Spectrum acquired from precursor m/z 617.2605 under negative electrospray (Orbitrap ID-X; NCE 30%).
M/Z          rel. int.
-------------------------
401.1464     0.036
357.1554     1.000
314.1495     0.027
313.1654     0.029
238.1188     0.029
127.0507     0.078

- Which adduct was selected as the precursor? [M-H]-
- Give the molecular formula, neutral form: C33H38N4O8
- Major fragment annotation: 401.1464 C19H21N4O6-; 127.0507 C5H7N2O2-
- Structure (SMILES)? O=C(CCC(NC(=O)OCc1ccccc1)C(=O)O)NCCCCC(NC(=O)OCc1ccccc1)C(=O)Nc1ccccc1
